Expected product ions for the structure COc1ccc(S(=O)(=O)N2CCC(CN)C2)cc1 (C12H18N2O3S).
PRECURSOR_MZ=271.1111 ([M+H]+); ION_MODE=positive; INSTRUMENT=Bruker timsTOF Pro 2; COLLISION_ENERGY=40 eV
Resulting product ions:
77.040, 83% [C6H5+]; 79.055, 9% [C6H7+]; 82.066, 12% [C5H8N+]; 92.027, 49% [C6H4O+]; 95.050, 3% [C6H7O+]; 107.050, 100% [C7H7O+]; 123.045, 63%; 135.057, 19%; 171.012, 44% [C7H7O3S+]
Collision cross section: 162.5
